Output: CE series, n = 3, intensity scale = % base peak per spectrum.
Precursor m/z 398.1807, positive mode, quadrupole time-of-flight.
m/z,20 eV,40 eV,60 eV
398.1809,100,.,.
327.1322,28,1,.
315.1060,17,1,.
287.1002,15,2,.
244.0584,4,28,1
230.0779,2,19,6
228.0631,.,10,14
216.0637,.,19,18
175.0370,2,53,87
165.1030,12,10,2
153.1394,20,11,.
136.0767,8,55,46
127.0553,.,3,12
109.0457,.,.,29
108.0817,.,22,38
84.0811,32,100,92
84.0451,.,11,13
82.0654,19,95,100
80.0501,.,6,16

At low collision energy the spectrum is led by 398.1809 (C18H23F3N5O2+); at high energy, 82.0654 (C5H8N+) takes over.
Note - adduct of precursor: [M+H]+
Annotate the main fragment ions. 315.1060 C13H14F3N4O2+, 216.0637 C10H9F3NO+, 175.0370 C8H6F3O+, 84.0811 C5H10N+, 82.0654 C5H8N+
What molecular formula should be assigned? C18H22F3N5O2
Tentative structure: Cc1c(C(=O)N(C)Cc2cccc(OC(F)(F)F)c2)nnn1C1CCNCC1
